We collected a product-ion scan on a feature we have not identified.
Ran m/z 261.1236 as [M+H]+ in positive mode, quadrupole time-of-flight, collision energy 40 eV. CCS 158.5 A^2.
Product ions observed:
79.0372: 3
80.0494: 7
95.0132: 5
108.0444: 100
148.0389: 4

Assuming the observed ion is [M+H]+, M is 261.1236 - 1.0073 = 260.1163 Da.
Got 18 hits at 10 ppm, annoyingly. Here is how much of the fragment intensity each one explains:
C14H16N2O3 +0.9 ppm, 100%
C7H16N8OS -1.7 ppm, 98%
C7H13FN8O2 +6.8 ppm, 100%
Candidate C14H16N2O3 preferred (+0.9 ppm, RDBE 8); candidates such as C7H13FN8O2 achieve the same coverage only with more heteroatom kinds.
Main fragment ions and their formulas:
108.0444 C6H6NO+, loss of C8H11NO2
95.0132 C5H3O2+, loss of C9H14N2O
80.0494 C5H6N+, loss of C9H11NO3
Substructure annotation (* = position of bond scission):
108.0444 *Cc1cccnc1O*
95.0132 *C(=O)c1ccoc1
80.0494 *c1cccnc1*
Verdict: c1ccc(CNC(=O)c2ccoc2)c(OC(C)C)n1 (formula C14H16N2O3).
